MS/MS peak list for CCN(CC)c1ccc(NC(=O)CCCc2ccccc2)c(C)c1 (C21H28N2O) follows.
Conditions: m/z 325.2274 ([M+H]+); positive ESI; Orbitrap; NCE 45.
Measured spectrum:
large [> 30 %] | 150.1149	192.1257
medium [5–30 %] | 91.0539	135.0914	149.1072	176.1183	296.1890
